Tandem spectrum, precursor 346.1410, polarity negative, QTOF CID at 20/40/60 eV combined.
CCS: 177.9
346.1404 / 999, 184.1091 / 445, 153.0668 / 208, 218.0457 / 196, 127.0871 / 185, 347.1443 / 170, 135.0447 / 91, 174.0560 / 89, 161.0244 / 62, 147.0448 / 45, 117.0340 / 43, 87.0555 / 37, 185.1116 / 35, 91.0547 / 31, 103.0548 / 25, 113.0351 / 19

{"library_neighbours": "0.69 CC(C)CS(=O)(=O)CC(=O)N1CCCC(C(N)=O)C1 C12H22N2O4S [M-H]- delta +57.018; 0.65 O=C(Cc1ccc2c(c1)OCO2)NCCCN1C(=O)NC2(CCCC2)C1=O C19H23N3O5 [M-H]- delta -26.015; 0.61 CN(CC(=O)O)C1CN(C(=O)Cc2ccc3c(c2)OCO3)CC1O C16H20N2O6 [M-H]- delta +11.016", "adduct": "[M-H]-", "neutral_mass": "347.1481", "formula": "C17H21N3O5", "precursor_ion": "C17H20N3O5-", "smiles": "CNC(=O)C1CCCN1C(=O)CNC(=O)Cc1cccc(C(=O)O)c1"}
